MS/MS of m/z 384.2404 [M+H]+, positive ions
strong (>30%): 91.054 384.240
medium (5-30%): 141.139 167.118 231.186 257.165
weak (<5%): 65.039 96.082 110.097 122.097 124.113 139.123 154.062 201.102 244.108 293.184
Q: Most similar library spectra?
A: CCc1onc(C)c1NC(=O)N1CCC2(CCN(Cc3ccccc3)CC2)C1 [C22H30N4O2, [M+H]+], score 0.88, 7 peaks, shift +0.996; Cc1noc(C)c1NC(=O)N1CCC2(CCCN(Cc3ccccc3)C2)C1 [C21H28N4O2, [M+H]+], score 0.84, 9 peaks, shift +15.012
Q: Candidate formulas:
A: C18H30FN5O3 (-0.4 ppm), C21H29N5O2 (+2.6 ppm), C21H37NOS2 (+3.8 ppm), C19H28F3N5 (+9.0 ppm); 35 CHNOPSFCl formulas within 10 ppm
Q: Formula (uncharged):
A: C21H29N5O2
Q: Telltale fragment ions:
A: 91.054 = benzyl/tropylium
Q: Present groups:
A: methoxy, tertiary amine, urea, benzene ring, piperidine, pyrrolidine, pyrazole
Q: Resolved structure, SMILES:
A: COc1nn(C)cc1NC(=O)N1CCC2(CCN(Cc3ccccc3)CC2)C1
Q: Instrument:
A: Bruker timsTOF Pro 2
Q: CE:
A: stepped 20/40/60 eV
Q: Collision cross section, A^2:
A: 205.3
